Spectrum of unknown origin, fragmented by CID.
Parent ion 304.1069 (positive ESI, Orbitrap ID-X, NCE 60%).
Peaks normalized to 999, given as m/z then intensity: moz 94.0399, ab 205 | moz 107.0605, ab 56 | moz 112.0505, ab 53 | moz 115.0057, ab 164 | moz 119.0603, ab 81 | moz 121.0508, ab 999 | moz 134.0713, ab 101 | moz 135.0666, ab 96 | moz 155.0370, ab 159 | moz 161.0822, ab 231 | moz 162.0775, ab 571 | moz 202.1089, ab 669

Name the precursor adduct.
[M+H]+
Based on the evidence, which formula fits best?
C13H14ClN7
Structural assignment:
Clc1cnn(CC2CN(c3nccn4c(C)nnc34)C2)c1
